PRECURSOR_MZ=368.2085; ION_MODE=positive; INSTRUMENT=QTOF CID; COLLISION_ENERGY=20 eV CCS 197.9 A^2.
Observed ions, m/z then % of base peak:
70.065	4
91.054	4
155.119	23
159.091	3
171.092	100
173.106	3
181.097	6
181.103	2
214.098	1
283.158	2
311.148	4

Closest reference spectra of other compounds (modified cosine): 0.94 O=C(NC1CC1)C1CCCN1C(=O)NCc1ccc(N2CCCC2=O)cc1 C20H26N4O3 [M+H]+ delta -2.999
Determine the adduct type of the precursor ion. [M+H]+
Neutral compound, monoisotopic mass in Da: 367.2008
Possible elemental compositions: C20H25N5O2 (+1.1 ppm), C12H29N7O4S (+2.9 ppm), C17H31F2NO3S (+5.3 ppm), C13H30FN7S2 (+6.6 ppm), C13H30N5O5P (+7.5 ppm); 35 CHNOPSFCl formulas within 10 ppm
What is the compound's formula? C20H25N5O2
Which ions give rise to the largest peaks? 311.148 C17H19N4O2+; 181.097 C9H13N2O2+; 173.106 C11H13N2+; 171.092 C11H11N2+; 155.119 C8H15N2O+; 91.054 C7H7+; 70.065 C4H8N+
Diagnostic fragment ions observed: 91.054 = benzyl/tropylium, 70.065 = pyrrolinium (proline/pyrrolidine immonium)
Can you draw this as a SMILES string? O=C(NC1CC1)C1CCCN1C(=O)NCc1cnn(Cc2ccccc2)c1
Name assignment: N1-[(1-benzyl-1H-pyrazol-4-yl)methyl]-N2-cyclopropylpyrrolidine-1,2-dicarboxamide
